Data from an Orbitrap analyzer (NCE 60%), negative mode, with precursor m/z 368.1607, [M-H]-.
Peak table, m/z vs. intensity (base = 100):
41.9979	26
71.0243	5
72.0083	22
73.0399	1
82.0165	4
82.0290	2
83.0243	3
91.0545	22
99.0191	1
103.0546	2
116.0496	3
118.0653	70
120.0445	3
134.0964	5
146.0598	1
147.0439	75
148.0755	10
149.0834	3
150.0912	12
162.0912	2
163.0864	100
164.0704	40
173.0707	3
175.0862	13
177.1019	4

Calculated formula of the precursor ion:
C20H22N3O4-
Which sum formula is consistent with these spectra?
C20H23N3O4
Please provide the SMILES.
O=C(Cn1nc2c(cc1=O)CCCCC2)NC(Cc1ccccc1)C(=O)O
